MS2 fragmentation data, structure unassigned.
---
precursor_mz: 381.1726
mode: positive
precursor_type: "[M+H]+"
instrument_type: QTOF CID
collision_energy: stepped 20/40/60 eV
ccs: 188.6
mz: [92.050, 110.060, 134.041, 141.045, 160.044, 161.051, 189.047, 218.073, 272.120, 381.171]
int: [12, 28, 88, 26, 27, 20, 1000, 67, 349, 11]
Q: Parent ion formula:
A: C21H22FN4O2+
Q: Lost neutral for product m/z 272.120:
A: C6H7NO
Q: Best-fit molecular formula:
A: C21H21FN4O2
Q: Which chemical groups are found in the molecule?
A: amide; benzene ring; pyridine; piperidine; pyrazole; aryl fluoride
Q: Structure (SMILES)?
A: Cc1cccnc1OC1CCN(C(=O)c2ccn(-c3ccccc3F)n2)CC1
